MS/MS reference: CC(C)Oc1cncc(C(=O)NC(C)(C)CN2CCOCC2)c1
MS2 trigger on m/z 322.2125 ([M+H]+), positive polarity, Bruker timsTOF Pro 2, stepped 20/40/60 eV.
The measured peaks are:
strong (>30%): 142.1232 193.0978 235.1446 322.2134
medium (5-30%): 86.0609 94.0295 96.0451 121.0401 122.0242 139.0508
weak (<5%): 112.0764 127.0997 164.0713 181.0974
